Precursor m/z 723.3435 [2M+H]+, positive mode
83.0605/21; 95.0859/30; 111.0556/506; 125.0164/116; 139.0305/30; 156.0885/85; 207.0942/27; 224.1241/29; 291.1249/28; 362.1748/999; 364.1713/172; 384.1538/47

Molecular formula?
C18H24ClN5O
Notable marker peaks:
125.0164 = chlorobenzyl
What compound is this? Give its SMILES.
NCCn1cc(C(=O)NCC2(c3ccc(Cl)cc3)CCCCC2)nn1
Instrument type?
Bruker timsTOF Pro 2
CE:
stepped 20/40/60 eV
Collision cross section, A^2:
259.8
